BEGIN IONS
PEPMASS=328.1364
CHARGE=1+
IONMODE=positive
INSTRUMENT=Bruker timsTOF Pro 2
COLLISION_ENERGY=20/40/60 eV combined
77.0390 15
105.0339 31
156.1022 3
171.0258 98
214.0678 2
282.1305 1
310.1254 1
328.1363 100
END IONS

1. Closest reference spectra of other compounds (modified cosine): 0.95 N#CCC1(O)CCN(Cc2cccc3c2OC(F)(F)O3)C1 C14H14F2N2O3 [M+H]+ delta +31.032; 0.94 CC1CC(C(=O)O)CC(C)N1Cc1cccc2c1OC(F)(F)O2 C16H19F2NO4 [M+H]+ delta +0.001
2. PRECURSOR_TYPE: [M+H]+
3. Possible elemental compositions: C16H19F2NO4 (+2.8 ppm), C10H21N3O9 (+4.1 ppm), C9H22N5O6P (-5.0 ppm), C9H22FN7OS2 (-6.1 ppm), C11H19F6NO3 (+6.8 ppm); 46 CHNOPSFCl formulas within 10 ppm
4. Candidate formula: C16H19F2NO4
5. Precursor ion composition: C16H20F2NO4+
6. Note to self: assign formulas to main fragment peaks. 171.0258 C8H5F2O2+, 156.1022 C8H14NO2+, 105.0339 C7H5O+, 77.0390 C6H5+
7. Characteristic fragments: 77.0390 = phenyl
8. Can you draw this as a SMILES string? CC1CCC(C(=O)O)C(C)N1Cc1cccc2c1OC(F)(F)O2
